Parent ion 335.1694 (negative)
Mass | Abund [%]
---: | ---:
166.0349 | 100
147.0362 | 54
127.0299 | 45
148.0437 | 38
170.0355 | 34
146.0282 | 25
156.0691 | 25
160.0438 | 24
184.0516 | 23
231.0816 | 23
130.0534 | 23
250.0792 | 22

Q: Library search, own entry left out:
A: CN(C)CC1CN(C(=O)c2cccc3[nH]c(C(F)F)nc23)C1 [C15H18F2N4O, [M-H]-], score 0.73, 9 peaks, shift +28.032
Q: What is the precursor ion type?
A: [M-H]-
Q: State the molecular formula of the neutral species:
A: C17H22F2N4O
Q: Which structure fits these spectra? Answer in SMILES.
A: CCN1CCC(CNC(=O)c2cccc3[nH]c(C(F)F)nc23)CC1
Q: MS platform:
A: Bruker timsTOF Pro 2
Q: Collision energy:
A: 60 eV
Q: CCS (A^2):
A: 183.4
